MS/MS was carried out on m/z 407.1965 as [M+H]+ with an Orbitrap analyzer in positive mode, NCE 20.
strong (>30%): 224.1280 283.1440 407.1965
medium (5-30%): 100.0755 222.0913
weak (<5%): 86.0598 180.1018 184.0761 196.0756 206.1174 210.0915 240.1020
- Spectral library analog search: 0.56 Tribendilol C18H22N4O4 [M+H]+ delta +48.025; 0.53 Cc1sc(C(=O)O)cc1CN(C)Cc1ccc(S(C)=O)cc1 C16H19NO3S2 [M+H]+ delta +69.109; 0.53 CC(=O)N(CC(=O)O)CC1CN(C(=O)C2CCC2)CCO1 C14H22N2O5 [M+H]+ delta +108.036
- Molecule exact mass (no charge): 406.1893
- What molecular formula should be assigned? C24H26N2O4
- Class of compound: Carbazoles
- Predicted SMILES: COc1ccccc1OCCNCC(O)COc1cccc2[nH]c3ccccc3c12
- Which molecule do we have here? carvedilol
